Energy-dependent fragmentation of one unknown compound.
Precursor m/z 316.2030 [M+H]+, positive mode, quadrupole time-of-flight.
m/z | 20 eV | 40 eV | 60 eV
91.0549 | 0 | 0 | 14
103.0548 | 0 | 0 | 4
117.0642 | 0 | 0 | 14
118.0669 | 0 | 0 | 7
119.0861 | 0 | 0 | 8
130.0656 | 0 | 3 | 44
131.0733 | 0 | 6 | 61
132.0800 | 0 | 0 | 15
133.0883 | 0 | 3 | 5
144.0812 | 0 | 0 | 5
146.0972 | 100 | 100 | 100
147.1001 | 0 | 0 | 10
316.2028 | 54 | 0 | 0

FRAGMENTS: 146.0972 C10H12N+; 131.0733 C9H9N+; 130.0656 C9H8N+; 91.0549 C7H7+
FORMULA: C18H25N3O2
SMILES: c1(C)cccc2c1N(CC(=O)N1CCCC(NC(C)=O)C1)CC2
